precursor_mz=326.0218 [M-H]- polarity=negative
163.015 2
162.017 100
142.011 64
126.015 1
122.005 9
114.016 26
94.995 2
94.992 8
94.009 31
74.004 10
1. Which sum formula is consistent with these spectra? C13H8F3N3O2S
2. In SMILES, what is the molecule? O=c1c(C(F)(F)F)cccn1Cc1nc(-c2ccsc2)no1
3. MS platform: Bruker timsTOF Pro 2
4. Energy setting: 60 eV
5. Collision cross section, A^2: 166.6
